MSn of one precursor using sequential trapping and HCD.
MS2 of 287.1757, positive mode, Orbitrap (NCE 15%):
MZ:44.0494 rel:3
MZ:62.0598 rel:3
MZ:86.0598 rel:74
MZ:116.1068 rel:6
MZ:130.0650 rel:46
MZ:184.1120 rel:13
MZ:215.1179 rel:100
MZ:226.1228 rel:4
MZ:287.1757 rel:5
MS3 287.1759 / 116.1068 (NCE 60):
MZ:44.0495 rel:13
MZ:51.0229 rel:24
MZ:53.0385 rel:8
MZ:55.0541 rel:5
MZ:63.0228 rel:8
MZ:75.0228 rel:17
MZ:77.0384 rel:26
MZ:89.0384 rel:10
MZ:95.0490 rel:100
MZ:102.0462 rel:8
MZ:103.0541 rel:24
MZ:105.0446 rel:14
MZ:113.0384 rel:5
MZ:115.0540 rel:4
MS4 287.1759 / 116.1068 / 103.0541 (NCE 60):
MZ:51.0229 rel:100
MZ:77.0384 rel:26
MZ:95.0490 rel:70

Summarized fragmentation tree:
C17H23N2O2+, minus C11H9NO gives C6H14NO+
1. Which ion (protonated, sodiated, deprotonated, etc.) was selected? [M+H]+
2. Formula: C17H22N2O2
3. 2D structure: C=C(C)COCCNC(=O)CCc1c[nH]c2ccccc12
